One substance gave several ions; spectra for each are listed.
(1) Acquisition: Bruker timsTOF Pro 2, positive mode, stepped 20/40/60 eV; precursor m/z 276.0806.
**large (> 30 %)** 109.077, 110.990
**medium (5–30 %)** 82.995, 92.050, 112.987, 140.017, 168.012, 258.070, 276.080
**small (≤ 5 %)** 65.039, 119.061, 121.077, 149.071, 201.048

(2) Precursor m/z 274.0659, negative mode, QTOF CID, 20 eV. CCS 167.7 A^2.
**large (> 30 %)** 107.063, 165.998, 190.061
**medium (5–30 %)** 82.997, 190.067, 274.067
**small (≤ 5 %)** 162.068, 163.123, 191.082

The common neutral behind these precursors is 275.0733 from 276.0806 as [M+H]+, 275.0732 from 274.0659 as [M-H]-.
Chemical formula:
C13H13N3O2S
Which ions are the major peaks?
from the [M+H]+ precursor, 168.012 C7H6NO2S+, 140.017 C6H6NOS+, 110.990 C5H3OS+, 109.077 C6H9N2+, 92.050 C6H6N+
Propose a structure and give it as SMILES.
Cc1ccnc(NC(=O)CNC(=O)c2cccs2)c1
